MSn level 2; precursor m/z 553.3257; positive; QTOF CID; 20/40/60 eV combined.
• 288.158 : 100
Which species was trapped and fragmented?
[2M+Na]+
Give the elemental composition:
C15H23NO3
Which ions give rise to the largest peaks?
288.158 C15H23NNaO3+
